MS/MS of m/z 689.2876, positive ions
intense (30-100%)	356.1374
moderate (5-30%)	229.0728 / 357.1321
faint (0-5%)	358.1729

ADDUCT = [2M+Na]+
NEUTRAL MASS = 333.1489
FORMULA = C17H20FN3O3
INSTRUMENT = Bruker timsTOF Pro 2
COLLISION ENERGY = 60 eV
CCS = 253.3
